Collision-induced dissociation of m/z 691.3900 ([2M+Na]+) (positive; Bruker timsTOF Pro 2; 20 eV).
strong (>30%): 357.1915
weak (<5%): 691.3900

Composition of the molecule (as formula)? C17H26N4O3.
